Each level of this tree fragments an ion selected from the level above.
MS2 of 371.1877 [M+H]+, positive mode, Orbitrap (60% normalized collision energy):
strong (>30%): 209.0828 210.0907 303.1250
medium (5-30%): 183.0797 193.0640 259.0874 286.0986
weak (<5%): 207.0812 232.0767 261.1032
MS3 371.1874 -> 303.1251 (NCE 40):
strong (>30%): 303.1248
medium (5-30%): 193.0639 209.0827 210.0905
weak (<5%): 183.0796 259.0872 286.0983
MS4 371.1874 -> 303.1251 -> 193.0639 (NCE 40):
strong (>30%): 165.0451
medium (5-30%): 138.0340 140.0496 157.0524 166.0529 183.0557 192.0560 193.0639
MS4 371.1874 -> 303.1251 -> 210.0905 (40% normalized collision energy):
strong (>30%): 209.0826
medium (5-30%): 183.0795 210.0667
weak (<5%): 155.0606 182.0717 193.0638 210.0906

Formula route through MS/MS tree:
C23H23N4O+ -(C5H8)-> C18H15N4O+
From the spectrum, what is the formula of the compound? C23H22N4O. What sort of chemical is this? Benzenoids > Benzene and substituted derivatives > Diphenylethers. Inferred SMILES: Nc1ncnc2c1c(-c1ccc(Oc3ccccc3)cc1)cn2C1CCCC1.
